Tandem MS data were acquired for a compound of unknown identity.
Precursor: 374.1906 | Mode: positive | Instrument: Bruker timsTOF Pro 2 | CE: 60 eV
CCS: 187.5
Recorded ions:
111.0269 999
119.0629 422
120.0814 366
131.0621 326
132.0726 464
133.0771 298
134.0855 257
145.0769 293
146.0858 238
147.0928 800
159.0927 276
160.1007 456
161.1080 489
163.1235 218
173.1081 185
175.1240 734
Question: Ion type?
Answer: [M+H]+
Question: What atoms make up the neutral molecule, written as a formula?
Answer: C20H27N3O2S
Question: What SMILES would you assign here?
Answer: CCn1cnc2c1CCN(C(=O)CCc1ccc(C)s1)C21CCOCC1
